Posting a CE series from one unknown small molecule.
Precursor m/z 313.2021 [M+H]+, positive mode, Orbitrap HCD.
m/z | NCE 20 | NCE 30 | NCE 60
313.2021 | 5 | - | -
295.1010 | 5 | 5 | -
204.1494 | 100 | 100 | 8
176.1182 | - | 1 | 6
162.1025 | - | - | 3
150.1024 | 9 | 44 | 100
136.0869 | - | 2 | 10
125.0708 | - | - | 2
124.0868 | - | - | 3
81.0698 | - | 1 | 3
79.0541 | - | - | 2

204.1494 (C12H18N3+) is most intense at low collision energy but is overtaken by 150.1024 (C8H12N3+) at high collision energy.
{"fragments": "204.1494 C12H18N3+, 150.1024 C8H12N3+, 136.0869 C7H10N3+", "formula": "C18H24N4O", "smiles": "n1c(C)cc(C)nc1N1CCCC(COc2cccc(C)n2)C1"}
